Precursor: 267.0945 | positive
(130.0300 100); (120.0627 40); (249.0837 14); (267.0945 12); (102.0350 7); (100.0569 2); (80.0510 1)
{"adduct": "[M+H]+", "formula": "C13H12F2N2O2", "precursor_ion": "C13H13F2N2O2+", "fragments": "249.0837 C13H11F2N2O+; 130.0300 C5H5FNO2+; 120.0627 C5H8F2N+", "rdbe": "8", "groups": "amide, alcohol, nitrile, benzene ring, pyrrolidine", "smiles": "N#Cc1ccc(C(=O)N2CC(F)(F)CC2CO)cc1", "instrument": "Bruker timsTOF Pro 2", "collision_energy": "20 eV", "ccs": "161.4"}
